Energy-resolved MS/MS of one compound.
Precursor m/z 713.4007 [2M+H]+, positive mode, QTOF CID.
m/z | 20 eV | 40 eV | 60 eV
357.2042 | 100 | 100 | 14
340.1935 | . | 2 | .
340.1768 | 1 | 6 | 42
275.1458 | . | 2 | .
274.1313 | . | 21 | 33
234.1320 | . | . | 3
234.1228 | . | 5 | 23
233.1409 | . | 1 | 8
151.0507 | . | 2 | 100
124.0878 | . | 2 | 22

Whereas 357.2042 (C18H25N6O2+) is the most intense fragment under gentle conditions, 151.0507 (C7H7N2O2+) prevails under harsh ones.
1. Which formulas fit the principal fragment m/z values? 357.2042 C18H25N6O2+; 340.1768 C18H22N5O2+; 234.1228 C12H16N3O2+; 151.0507 C7H7N2O2+; 124.0878 C6H10N3+
2. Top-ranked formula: C18H24N6O2
3. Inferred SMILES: c12nnc(C3CCCCN3C(=O)c3cc(C(N)=O)cn3C)n1CCCC2
